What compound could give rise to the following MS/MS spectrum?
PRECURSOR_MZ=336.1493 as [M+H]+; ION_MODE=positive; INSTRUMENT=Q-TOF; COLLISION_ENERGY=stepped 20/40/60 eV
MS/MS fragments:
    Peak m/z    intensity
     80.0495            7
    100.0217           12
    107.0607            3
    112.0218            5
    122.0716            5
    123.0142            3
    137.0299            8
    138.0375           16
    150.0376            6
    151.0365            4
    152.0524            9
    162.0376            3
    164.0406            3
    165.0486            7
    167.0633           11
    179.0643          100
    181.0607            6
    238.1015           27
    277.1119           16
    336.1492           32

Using [M+H]+, the arithmetic 336.1493 - 1.0073 gives 335.1420 Da for M.
Formula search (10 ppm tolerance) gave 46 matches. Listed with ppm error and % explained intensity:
C15H21N5O2S +1.3 ppm, 88%
C12H22FN5O3S -2.1 ppm, 83%
C10H22ClN9S +3.8 ppm, 81%
In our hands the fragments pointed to C15H21N5O2S: +1.3 ppm, RDBE 8.
How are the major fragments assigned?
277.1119 C13H17N4OS+, loss of C2H5NO
238.1015 C11H16N3OS+, loss of C4H6N2O
179.0643 C9H11N2S+, loss of C6H11N3O2
167.0633 C8H11N2S+, loss of C7H11N3O2
152.0524 C8H10NS+, loss of C7H12N4O2
138.0375 C7H8NS+, loss of C8H14N4O2
137.0299 C7H7NS+, loss of C8H15N4O2
100.0217 C4H6NS+, loss of C11H16N4O2
80.0495 C5H6N+, loss of C10H16N4O2S
This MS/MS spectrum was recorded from CCc1nc(CN2CCC(NC(C)=O)(c3nc(C)cs3)C2)no1, which has the formula C15H21N5O2S.
Remember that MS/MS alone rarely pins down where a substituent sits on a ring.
